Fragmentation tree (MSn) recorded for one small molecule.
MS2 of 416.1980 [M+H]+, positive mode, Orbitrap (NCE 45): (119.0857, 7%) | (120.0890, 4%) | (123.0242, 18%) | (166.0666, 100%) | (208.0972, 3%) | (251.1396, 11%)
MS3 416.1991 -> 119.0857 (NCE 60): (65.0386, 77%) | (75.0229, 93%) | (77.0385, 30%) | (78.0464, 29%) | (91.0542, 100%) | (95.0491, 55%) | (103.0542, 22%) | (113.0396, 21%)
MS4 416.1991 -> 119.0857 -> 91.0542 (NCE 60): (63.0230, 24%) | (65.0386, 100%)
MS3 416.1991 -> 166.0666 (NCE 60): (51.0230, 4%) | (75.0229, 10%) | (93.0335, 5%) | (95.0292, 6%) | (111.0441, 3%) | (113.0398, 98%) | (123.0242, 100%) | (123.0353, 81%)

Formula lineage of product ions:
C22H27FN3O4+ -(C13H18N2O3)-> C9H9FNO+
FORMULA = C22H26FN3O4
CLASS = Piperazines
NAME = Flesinoxan
SMILES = O=C(NCCN1CCN(c2cccc3c2OCC(CO)O3)CC1)c1ccc(F)cc1
